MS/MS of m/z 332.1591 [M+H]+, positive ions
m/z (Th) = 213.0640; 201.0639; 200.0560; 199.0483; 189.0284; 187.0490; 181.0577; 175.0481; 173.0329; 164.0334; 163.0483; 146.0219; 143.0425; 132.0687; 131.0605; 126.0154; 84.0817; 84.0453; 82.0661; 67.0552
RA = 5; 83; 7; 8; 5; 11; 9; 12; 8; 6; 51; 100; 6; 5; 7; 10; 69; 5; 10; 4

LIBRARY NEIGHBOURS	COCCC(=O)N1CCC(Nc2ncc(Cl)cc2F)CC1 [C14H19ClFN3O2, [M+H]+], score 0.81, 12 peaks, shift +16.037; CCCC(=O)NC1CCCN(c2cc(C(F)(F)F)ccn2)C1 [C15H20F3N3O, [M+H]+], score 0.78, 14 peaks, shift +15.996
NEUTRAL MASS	331.1508
CANDIDATE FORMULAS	C15H20F3N3O2 (+3.2 ppm), C18H19F2N3O (+6.7 ppm), C14H22FN3O5 (-7.6 ppm), C10H18F5N7 (-7.7 ppm), C14H28ClF2NOS (-9.0 ppm); 42 CHNOPSFCl formulas within 10 ppm
FORMULA	C15H20F3N3O2
DIAGNOSTIC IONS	84.0817 = tetrahydropyridinium (piperidine type)
SMILES	COCCC(=O)N1CCC(Nc2ccc(C(F)(F)F)cn2)CC1
INSTRUMENT	Bruker timsTOF Pro 2
COLLISION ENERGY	60 eV
CCS	169.9
